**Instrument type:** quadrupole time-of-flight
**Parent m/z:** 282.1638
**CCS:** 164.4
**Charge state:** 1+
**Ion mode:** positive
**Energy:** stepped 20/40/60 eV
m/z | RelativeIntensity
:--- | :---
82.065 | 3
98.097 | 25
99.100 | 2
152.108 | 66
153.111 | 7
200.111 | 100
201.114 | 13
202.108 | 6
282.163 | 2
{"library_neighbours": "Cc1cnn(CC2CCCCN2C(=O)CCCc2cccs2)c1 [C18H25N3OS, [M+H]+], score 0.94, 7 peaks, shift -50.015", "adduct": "[M+H]+", "formula": "C14H23N3OS", "smiles": "CSCCC(=O)N1CCCCC1Cn1cc(C)cn1"}
